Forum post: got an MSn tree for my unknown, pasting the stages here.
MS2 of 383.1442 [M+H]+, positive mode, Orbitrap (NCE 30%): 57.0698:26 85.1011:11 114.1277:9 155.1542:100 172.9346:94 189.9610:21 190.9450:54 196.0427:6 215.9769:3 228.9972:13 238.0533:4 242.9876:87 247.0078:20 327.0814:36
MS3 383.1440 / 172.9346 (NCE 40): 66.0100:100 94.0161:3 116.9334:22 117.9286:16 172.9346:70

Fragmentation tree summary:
C17H28BrN4O+, minus C13H26N2 gives C4H2BrN2O+
Which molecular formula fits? C17H27BrN4O
Output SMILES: CCC(CC)CN(CCC#N)C(=O)c1nn(C(C)(C)C)cc1Br
Identity: 4-bromo-1-tert-butyl-N-(2-cyanoethyl)-N-(2-ethylbutyl)-1H-pyrazole-3-carboxamide
